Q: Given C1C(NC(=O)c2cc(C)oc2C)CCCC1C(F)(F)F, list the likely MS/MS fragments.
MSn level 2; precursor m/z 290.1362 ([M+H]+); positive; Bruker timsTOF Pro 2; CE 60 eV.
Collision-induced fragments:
msms <- data.frame(moz = c(79.0546, 83.0298, 91.0548, 95.0300, 97.0656, 109.0456, 111.0613, 123.0447),
  RelativeIntensity = c(18, 14, 40, 26, 41, 100, 40, 77))
